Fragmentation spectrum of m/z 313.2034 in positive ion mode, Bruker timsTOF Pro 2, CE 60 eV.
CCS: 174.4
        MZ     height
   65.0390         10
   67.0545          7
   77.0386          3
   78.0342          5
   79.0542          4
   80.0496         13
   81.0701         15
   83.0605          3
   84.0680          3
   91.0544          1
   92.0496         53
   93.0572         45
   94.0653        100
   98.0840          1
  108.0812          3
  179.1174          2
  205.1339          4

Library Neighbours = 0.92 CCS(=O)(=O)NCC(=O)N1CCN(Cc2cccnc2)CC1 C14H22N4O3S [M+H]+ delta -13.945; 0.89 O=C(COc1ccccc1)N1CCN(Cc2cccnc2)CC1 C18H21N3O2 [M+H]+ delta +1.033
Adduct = [M+H]+
Candidate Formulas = C15H25FN4O2 (-0.1 ppm), C18H24N4O (+3.6 ppm), C18H32S2 (+5.1 ppm), C14H30ClFN2O2 (-6.0 ppm); 18 CHNOPSFCl formulas within 10 ppm
Formula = C18H24N4O
Smiles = N#CC1(C(=O)N2CCN(Cc3cccnc3)CC2)CCCCC1
